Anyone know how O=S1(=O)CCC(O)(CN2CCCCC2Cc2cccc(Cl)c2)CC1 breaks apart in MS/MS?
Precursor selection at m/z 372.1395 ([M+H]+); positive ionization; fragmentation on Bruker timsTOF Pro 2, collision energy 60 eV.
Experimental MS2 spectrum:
125.016: 100 C7H6Cl+ / 116.062: 38 C9H8+ / 115.055: 36 C9H7+ / 151.031: 24 C9H8Cl+ / 81.070: 20 C6H9+ / 79.055: 15 C6H7+ / 130.078: 12 C10H10+ / 129.070: 9 C10H9+ / 89.039: 9 C7H5+ / 147.048: 8 C6H11O2S+ / 94.066: 7 C6H8N+ / 82.067: 7 C5H8N+ / 110.097: 7 C7H12N+ / 95.073: 7 C6H9N+ / 77.039: 6 C6H5+ / 108.081: 5 C7H10N+ / 128.062: 4 C10H8+ / 99.000: 4 / 174.059: 3 C7H12NO2S+ / 149.015: 3 C9H6Cl+
